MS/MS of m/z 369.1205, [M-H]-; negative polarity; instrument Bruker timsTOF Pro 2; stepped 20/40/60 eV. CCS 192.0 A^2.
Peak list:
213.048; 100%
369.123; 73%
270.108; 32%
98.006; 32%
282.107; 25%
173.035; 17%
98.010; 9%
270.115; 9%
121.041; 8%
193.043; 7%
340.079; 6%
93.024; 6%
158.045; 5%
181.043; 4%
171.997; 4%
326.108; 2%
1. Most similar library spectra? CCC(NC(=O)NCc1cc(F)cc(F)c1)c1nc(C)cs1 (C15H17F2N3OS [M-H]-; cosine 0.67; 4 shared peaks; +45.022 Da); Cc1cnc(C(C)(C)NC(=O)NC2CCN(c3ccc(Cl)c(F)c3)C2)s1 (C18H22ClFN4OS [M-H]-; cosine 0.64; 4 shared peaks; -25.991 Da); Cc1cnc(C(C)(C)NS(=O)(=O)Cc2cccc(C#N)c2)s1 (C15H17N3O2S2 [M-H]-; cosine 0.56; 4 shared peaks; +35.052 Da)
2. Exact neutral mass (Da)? 370.1275
3. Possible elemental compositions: C16H20F2N4O2S (+0.7 ppm), C11H23N4O8P (+6.6 ppm), C18H27ClN2S2 (-7.1 ppm), C20H22ClF3O (-9.1 ppm), C10H21Cl2FN10 (-9.2 ppm); 112 CHNOPSFCl formulas within 10 ppm
4. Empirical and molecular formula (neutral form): C16H20F2N4O2S
5. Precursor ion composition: C16H19F2N4O2S-
6. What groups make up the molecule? urea; pyridine; thiazole
7. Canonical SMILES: CCC(NC(=O)NCc1ccnc(OCC(F)F)c1)c1nc(C)cs1
